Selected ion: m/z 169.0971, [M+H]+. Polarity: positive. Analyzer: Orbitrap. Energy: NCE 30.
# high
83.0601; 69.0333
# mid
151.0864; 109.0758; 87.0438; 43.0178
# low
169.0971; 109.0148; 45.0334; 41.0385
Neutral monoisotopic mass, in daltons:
168.0899
Which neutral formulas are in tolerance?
C8H12N2O2 (-0.3 ppm)
Which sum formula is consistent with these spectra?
C8H12N2O2
Precursor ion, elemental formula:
C8H13N2O2+
Label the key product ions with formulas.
109.0758 C6H9N2+; 83.0601 C4H7N2+; 69.0333 C4H5O+
Resolved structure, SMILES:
Cc1ccn(C(C)CC(=O)O)n1
What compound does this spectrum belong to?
3-(3-methyl-1H-pyrazol-1-yl)butanoic acid
